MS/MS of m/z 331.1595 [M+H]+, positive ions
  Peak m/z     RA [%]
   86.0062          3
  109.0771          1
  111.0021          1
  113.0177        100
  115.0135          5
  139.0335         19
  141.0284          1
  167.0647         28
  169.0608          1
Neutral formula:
C17H22N4OS
Give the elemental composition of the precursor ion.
C17H23N4OS+
Write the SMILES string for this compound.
CCC(=O)Nc1cccc(NC2CCN(c3nccs3)CC2)c1
Instrument:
Bruker timsTOF Pro 2
Collision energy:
40 eV
Collision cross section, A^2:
171.1
